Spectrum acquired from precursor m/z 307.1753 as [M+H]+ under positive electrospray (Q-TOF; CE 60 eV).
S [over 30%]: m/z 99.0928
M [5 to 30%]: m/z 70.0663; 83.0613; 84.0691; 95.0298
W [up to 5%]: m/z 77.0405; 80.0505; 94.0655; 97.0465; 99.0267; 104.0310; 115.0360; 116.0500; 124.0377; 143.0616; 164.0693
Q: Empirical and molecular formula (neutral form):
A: C13H21F3N4O
Q: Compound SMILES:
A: O=C(CN1CCNCC1)NCC12CNCC1(C(F)(F)F)C2
